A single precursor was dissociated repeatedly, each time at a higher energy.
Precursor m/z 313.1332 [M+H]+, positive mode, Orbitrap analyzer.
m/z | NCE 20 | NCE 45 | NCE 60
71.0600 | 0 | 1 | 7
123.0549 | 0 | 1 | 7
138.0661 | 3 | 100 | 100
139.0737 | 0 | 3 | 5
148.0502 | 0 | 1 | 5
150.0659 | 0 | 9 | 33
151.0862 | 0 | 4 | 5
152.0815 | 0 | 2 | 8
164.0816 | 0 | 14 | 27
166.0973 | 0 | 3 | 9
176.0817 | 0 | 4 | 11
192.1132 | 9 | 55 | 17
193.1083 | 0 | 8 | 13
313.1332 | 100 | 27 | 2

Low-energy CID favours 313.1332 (C13H21N4O3S+), whereas high-energy CID favours 138.0661 (C6H8N3O+).
Fragments: 193.1083 C9H13N4O+, 192.1132 C10H14N3O+, 176.0817 C9H10N3O+, 164.0816 C8H10N3O+, 150.0659 C7H8N3O+, 138.0661 C6H8N3O+
Formula: C13H20N4O3S
Smiles: COc1cc(N2CCC(NS(=O)(=O)C3CC3)CC2)ncn1
